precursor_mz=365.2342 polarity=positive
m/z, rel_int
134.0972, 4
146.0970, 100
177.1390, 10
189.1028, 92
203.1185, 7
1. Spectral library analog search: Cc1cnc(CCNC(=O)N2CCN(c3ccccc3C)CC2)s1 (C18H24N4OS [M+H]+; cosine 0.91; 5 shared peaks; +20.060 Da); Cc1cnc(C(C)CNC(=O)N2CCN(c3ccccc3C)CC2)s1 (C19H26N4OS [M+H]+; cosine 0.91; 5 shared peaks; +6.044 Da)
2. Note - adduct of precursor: [M+H]+
3. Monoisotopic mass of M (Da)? 364.2263
4. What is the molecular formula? C22H28N4O
5. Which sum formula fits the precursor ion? C22H29N4O+
6. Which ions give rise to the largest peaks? 203.1185 C12H15N2O+; 189.1028 C11H13N2O+; 177.1390 C11H17N2+; 146.0970 C10H12N+; 134.0972 C9H12N+
7. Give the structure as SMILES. O=C(NCc1ccc2c(n1)CCCC2)N1CCC(Cc2cccnc2)CC1
8. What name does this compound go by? 4-[(pyridin-3-yl)methyl]-N-[(5,6,7,8-tetrahydroquinolin-2-yl)methyl]piperidine-1-carboxamide
9. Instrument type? Bruker timsTOF Pro 2
10. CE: 40 eV
11. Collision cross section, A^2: 189.8
